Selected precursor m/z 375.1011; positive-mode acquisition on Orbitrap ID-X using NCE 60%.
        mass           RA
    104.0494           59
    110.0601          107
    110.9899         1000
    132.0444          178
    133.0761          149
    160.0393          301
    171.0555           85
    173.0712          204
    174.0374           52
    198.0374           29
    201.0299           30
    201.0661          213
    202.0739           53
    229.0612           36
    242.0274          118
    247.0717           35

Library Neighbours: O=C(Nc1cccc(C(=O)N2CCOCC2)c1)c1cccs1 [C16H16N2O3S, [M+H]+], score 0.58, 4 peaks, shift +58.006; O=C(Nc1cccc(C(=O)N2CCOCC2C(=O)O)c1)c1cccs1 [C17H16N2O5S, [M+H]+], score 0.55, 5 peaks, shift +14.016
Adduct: [M+H]+
Candidate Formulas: C13H17Cl2FN8 (+0.3 ppm), C18H18N2O5S (+0.5 ppm), C21H14F4O2 (+2.2 ppm), C21H17F3OS (-3.7 ppm); 73 CHNOPSFCl formulas within 5 ppm
Formula: C18H18N2O5S
Fragments: 201.0661 C11H9N2O2+, 173.0712 C10H9N2O+, 160.0393 C9H6NO2+, 132.0444 C8H6NO+, 110.9899 C5H3OS+
Smiles: c1ccc(C2C(C(=O)c3cccs3)=C(O)C(=O)N2CCOCCO)nc1
